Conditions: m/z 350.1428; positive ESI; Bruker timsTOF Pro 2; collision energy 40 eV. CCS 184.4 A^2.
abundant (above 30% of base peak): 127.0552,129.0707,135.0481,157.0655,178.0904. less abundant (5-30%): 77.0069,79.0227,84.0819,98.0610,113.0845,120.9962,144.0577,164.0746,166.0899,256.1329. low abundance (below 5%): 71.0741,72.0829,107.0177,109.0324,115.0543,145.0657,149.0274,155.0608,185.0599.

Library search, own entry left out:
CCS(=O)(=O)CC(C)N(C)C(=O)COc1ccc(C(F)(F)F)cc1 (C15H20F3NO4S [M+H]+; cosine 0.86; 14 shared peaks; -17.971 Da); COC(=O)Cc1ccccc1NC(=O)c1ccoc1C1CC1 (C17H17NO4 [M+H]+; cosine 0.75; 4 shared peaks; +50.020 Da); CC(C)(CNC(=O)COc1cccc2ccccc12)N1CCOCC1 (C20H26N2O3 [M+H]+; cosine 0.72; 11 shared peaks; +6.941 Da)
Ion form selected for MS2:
[M+H]+
Which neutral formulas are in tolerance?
C15H24FNO5S (-1.1 ppm), C9H25FN5O4PS (+1.8 ppm), C18H23NO4S (+2.1 ppm), C14H22F2N3O3P (-3.3 ppm), C12H24N5O3PS (+5.1 ppm); 64 CHNOPSFCl formulas within 10 ppm
Neutral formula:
C18H23NO4S
Top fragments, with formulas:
157.0655 C11H9O+; 129.0707 C10H9+; 127.0552 C10H7+
Structural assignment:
CCS(=O)(=O)CC(C)N(C)C(=O)COc1ccc2ccccc2c1
